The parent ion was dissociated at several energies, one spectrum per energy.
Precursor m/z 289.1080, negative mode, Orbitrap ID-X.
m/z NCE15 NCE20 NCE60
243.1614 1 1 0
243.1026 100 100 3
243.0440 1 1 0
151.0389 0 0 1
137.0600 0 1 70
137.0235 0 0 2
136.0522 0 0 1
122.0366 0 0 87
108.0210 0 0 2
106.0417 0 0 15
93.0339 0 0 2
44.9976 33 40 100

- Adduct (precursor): [M+HCOO]-
- Exercise: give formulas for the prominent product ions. 243.1026 C15H15O3-, 137.0600 C8H9O2-, 122.0366 C7H6O2-, 106.0417 C7H6O-
- What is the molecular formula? C15H16O3
- What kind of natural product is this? Shikimates and Phenylpropanoids / Stilbenoids / Monomeric stilbenes
- 2D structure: COc1cc(O)cc(CCc2ccccc2O)c1
- Which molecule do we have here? Batatasin IV
